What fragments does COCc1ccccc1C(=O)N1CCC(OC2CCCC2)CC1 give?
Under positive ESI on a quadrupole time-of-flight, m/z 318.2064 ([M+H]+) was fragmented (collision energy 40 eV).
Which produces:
286.1808:964[C18H24NO2+] 218.1184:195[C13H16NO2+] 190.0871:133[C11H12NO2+] 149.0605:887[C9H9O2+] 146.0606:999[C9H8NO+] 134.0608:119[C8H8NO+] 119.0500:975[C8H7O+] 91.0550:276[C7H7+]
